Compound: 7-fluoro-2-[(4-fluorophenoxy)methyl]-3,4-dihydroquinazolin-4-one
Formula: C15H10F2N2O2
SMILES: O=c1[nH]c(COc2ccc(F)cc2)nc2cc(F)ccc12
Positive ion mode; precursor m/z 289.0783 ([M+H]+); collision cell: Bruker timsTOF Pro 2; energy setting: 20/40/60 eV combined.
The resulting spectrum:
major (>30%): 138.0352 178.0543 289.0791 | moderate (5-30%): 110.0163 110.0404 137.0276 147.0356 148.0255 149.0514 150.0587 177.0466 | minor (<5%): 122.0402
CCS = 163.7
